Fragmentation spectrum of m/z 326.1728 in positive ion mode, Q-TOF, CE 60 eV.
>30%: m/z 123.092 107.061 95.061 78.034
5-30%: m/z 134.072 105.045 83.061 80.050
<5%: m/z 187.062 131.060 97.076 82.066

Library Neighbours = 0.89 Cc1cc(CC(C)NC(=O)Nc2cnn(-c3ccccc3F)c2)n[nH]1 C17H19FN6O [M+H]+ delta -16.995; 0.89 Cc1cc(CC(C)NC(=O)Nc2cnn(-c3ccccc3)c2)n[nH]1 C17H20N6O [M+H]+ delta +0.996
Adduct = [M+H]+
Formula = C16H19N7O
Fragments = 134.072 C7H8N3+, 123.092 C7H11N2+, 107.061 C6H7N2+, 105.045 C6H5N2+, 95.061 C5H7N2+, 83.061 C4H7N2+, 80.050 C5H6N+, 78.034 C5H4N+
Smiles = Cc1cc(CC(C)NC(=O)Nc2cnn(-c3ccccn3)c2)n[nH]1
